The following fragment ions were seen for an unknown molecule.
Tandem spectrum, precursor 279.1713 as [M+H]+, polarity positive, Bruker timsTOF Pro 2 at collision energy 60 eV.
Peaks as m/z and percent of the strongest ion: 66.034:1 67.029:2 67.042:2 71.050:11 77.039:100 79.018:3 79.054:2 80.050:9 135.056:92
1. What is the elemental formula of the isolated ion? C15H23N2O3+
2. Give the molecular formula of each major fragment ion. 135.056 C7H7N2O+; 71.050 C4H7O+
3. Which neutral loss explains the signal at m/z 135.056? C8H16O2
4. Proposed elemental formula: C15H22N2O3
5. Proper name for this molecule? (3S)-oxolan-3-yl 1-tert-butyl-5-cyclopropyl-1H-pyrazole-3-carboxylate
6. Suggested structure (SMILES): CC(C)(C)n1nc(C(=O)OC2CCOC2)cc1C1CC1
